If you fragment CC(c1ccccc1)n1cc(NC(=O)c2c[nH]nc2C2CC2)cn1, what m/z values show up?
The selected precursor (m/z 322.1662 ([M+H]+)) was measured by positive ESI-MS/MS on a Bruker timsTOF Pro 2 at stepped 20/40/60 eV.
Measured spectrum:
(77.039) 136
(79.054) 129
(103.054) 113
(105.070) 999
(135.056) 288
(218.105) 622
